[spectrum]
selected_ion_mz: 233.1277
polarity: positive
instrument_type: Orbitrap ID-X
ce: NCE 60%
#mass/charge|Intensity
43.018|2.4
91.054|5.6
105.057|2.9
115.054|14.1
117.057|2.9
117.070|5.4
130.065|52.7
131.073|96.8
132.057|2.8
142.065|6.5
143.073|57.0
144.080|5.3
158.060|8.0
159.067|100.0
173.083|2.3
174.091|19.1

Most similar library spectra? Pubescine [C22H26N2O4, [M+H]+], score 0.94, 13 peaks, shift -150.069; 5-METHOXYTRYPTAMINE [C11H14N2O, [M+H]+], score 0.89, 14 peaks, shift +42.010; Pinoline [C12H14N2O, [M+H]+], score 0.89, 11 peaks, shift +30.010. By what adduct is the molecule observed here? [M+H]+. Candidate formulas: C8H17ClN6 (+0.4 ppm), C8H16F4N2O (+2.4 ppm), C13H16N2O2 (-3.2 ppm); 4 CHNOPSFCl formulas within 5 ppm. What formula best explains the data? C13H16N2O2. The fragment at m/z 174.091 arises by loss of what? C2H5NO. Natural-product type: Alkaloids; Tryptophan alkaloids; Simple indole alkaloids. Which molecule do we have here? Melatonin. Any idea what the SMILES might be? COc1ccc2[nH]cc(CCNC(C)=O)c2c1.
